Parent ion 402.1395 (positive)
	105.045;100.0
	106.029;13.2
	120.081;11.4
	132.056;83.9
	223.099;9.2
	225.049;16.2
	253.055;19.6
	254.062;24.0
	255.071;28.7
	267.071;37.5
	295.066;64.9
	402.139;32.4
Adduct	[M+H]+
Formula	C22H19N5OS
Fragments	295.066 C15H11N4OS+; 267.071 C14H11N4S+; 255.071 C13H11N4S+
Smiles	CN(C(=O)CSc1nnc(-c2ccncc2)n1-c1ccccc1)c1ccccc1
Instrument	Bruker timsTOF Pro 2
Collision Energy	40 eV
Ccs	205.3
